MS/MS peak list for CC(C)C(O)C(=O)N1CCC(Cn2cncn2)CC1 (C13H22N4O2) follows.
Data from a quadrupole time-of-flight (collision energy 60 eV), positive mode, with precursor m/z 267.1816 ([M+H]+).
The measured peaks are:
+++ [> 30 %] | 98.097 [C6H12N+]
++ [5–30 %] | 77.039 [C6H5+] / 79.055 [C6H7+]
+ [≤ 5 %] | 69.071 [C5H9+] / 70.041 [C2H4N3+] / 70.066 [C4H8N+] / 81.071 [C6H9+]
CCS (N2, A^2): 163.6
